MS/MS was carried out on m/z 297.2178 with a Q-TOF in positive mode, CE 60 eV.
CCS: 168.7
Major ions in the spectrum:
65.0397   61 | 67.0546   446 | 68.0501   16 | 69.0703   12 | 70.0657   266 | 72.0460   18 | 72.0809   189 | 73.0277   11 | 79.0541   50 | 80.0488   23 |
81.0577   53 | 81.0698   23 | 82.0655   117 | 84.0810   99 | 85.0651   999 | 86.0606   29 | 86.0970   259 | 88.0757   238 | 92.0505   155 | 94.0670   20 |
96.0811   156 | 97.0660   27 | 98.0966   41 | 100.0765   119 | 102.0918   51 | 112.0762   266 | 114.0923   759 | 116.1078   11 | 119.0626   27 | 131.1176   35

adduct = [M+H]+
formula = C16H28N2O3
name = N-(cyclopropylmethyl)-N-[(4-methylmorpholin-2-yl)methyl]oxane-2-carboxamide
smiles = CN1CCOC(CN(CC2CC2)C(=O)C2CCCCO2)C1
